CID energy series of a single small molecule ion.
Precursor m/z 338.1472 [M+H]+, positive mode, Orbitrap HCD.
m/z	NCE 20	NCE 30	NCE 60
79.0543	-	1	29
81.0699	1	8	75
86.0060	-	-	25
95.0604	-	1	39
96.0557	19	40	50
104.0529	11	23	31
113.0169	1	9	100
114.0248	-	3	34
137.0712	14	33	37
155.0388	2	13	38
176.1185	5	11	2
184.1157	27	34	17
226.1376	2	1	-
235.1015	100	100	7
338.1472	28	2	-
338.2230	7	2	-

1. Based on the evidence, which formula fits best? C15H23N5S2
2. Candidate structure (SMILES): C1CN(C2(CNc3nn4cc(C)nc4s3)CCCC2)CCS1
